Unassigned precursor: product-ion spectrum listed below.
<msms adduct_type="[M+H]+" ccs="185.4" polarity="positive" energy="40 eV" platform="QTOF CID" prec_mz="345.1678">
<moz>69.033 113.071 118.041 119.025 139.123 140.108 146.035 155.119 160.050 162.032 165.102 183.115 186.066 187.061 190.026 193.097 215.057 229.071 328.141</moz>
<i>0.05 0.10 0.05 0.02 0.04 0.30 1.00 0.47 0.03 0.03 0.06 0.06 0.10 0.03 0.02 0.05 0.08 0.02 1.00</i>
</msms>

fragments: 328.141 C16H18N5O3+, 186.066 C10H8N3O+, 155.119 C8H15N2O+, 146.035 C7H4N3O+, 140.108 C8H14NO+
formula: C16H20N6O3
rdbe: 10
smiles: CCN1CCN(C(=O)c2ccnc3c(C(N)=O)cnn23)C(C)(C)C1=O
name: 7-(4-ethyl-2,2-dimethyl-3-oxopiperazine-1-carbonyl)pyrazolo[1,5-a]pyrimidine-3-carboxamide
